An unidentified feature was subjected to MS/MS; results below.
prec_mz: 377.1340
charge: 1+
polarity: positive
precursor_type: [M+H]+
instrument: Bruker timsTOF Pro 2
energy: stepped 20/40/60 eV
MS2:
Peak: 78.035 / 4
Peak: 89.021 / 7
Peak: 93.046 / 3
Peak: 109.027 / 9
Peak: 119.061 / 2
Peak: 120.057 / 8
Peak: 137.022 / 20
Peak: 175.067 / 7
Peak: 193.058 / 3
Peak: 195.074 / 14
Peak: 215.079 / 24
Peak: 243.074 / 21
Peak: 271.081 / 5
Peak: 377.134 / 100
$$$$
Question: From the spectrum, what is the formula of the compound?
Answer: C17H15F3N6O
Question: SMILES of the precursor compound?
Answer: Cc1cnc(-c2noc(C3(C(F)(F)F)CCN(c4ccccn4)C3)n2)nc1
